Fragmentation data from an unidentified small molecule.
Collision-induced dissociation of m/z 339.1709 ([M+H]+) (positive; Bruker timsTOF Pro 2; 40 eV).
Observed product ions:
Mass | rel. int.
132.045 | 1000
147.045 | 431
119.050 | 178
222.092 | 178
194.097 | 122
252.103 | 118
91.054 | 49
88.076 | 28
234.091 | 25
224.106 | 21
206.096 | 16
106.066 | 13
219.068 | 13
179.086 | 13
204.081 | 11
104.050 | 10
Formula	C20H22N2O3
Smiles	O=C(Nc1ccccc1CN1CCOCC1)c1ccc2c(c1)COC2
Name	N-{2-[(morpholin-4-yl)methyl]phenyl}-1,3-dihydro-2-benzofuran-5-carboxamide
